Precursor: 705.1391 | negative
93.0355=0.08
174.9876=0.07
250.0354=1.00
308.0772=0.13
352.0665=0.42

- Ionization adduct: [2M-H]-
- Formula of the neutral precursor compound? C16H16FNO5S
- Annotate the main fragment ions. 352.0665 C16H15FNO5S-, 174.9876 C6H4FO3S-
- What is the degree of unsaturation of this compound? 9
- Any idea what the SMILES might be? CC(O)CN(c1ccccc1)S(=O)(=O)c1ccc(F)c(C(=O)O)c1
- Instrument: Bruker timsTOF Pro 2
- CE: 20/40/60 eV combined
- CCS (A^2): 243.4
